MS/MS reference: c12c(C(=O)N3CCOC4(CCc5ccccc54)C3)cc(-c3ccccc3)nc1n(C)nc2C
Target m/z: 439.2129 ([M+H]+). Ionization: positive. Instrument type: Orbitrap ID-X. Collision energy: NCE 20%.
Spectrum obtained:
[129.070, 104] (C10H9+);
[172.112, 62] (C12H14N+);
[250.097, 227] (C15H12N3O+);
[268.108, 64] (C15H14N3O2+);
[294.124, 48] (C17H16N3O2+);
[311.150, 179] (C17H19N4O2+);
[439.212, 1000] (C27H27N4O2+)
